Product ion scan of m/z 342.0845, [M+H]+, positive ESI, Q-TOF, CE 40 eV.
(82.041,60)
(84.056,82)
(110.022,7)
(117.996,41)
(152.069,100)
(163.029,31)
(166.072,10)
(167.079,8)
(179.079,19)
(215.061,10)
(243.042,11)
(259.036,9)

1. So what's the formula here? C10H14F3N5O3S
2. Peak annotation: 152.069 C6H9F3N+; 117.996 C3H4NO2S+; 84.056 C3H6N3+
3. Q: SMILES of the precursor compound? Cn1nncc1S(=O)(=O)NC1CCCN(CC(F)(F)F)C1=O
